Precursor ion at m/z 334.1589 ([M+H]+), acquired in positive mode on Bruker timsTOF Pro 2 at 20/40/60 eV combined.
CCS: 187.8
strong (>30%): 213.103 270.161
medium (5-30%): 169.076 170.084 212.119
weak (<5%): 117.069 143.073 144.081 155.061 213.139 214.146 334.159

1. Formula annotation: C17H23N3O2S
2. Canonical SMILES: Cc1cc(C)cc(-n2nc(C(=O)NCC(C)S(C)=O)cc2C)c1
3. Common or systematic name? 1-(3,5-dimethylphenyl)-N-(2-methanesulfinylpropyl)-5-methyl-1H-pyrazole-3-carboxamide
